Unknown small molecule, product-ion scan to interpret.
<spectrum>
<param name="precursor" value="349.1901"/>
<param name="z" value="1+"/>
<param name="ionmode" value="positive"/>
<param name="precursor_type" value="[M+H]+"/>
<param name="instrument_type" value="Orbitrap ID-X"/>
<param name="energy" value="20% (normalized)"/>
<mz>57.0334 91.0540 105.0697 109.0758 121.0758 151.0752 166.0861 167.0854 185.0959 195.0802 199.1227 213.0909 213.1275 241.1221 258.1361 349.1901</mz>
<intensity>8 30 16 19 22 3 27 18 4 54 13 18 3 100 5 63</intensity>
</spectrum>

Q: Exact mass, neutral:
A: 348.1838
Q: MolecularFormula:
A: C22H24N2O2
Q: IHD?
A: 12
Q: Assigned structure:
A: CCOc1cccc(CNCc2ccccn2)c1OCc1ccccc1
Q: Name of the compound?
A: 1-[2-(benzyloxy)-3-ethoxyphenyl]-N-(pyridin-2-ylmethyl)methanamine
